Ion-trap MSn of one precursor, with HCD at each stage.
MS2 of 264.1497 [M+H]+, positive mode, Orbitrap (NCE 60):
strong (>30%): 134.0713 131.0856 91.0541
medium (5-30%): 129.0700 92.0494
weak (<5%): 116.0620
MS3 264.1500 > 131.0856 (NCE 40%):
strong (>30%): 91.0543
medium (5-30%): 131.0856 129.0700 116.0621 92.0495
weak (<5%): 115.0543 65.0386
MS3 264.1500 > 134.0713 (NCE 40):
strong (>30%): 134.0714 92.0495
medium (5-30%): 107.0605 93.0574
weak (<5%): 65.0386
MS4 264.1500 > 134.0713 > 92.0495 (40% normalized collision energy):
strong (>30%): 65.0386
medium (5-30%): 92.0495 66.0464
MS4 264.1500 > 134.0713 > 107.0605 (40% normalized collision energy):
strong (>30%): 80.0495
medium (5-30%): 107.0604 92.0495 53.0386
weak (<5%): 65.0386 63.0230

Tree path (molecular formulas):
C17H18N3+ -(C7H7N3)-> C10H11+
C17H18N3+ -(C10H10)-> C7H8N3+ -(CH2N2)-> C6H6N+
C17H18N3+ -(C10H10)-> C7H8N3+ -(CHN)-> C6H7N2+
{"formula": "C17H17N3", "class": "Benzenoids / Tetralins", "smiles": "c1ccc2c(c1)CCCC2Nc1nc2ccccc2[nH]1"}
